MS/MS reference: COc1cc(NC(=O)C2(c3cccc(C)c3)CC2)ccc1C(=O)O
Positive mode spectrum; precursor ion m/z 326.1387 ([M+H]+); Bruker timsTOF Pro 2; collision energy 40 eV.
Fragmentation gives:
mz=91.055, abundance=155, label=C7H7+
mz=115.055, abundance=40, label=C9H7+
mz=116.063, abundance=85, label=C9H8+
mz=129.071, abundance=61, label=C10H9+
mz=131.086, abundance=999, label=C10H11+
mz=151.040, abundance=69, label=C8H7O3+
mz=162.056, abundance=41, label=C9H8NO2+
mz=308.128, abundance=38, label=C19H18NO3+
